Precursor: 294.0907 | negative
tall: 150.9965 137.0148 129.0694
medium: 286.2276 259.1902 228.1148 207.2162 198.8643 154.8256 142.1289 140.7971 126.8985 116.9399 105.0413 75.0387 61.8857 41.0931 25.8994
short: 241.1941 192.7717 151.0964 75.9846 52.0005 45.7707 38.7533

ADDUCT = [M-H]-
NEUTRAL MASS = 295.0975
CANDIDATE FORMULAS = C15H18ClNO3 (+1.5 ppm), C13H20ClF2NS (+2.3 ppm), C13H15ClFN5 (-6.9 ppm), C18H14FNO2 (-9.8 ppm); 36 CHNOPSFCl formulas within 10 ppm
FORMULA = C15H18ClNO3
FRAGMENTS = 228.1148 C15H16O2-; 150.9965 C8H4ClO-
RDBE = 7
SMILES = CC(CC(=O)O)NC(=O)C1(c2ccc(Cl)cc2)CCC1
INSTRUMENT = Bruker timsTOF Pro 2
COLLISION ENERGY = 60 eV
CCS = 245.2
